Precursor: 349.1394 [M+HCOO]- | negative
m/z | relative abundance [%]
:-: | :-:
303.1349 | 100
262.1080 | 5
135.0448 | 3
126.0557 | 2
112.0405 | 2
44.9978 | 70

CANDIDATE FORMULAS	C10H21N6O3P (-0.3 ppm), C16H23ClF2O (+2.1 ppm), C16H20N2O4 (-3.6 ppm); 14 CHNOPSFCl formulas within 5 ppm
FORMULA	C16H20N2O4
FRAGMENTS	303.1349 C16H19N2O4-, 262.1080 C14H16NO4-
SMILES	Cc1noc(C)c1CC(=O)NCC1(O)CCCc2occc21
INSTRUMENT	Orbitrap ID-X
COLLISION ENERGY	NCE 20%
